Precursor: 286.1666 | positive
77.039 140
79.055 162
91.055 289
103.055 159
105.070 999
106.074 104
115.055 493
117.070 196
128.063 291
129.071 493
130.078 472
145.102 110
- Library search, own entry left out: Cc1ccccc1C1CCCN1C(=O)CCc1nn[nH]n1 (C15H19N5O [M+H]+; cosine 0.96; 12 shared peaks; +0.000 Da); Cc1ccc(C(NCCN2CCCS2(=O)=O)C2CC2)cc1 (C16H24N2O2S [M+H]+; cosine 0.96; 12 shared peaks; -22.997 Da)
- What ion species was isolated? [M+H]+
- What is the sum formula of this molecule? C15H19N5O
- Do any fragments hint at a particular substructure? 91.055 = benzyl/tropylium; 77.039 = phenyl
- Degree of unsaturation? 9
- What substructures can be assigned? amide; benzene ring; pyrrolidine
- Assigned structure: Cc1ccc(C2CCCN2C(=O)CCc2nn[nH]n2)cc1
- Instrument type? Bruker timsTOF Pro 2
- CE: 60 eV
- Collision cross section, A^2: 167.7
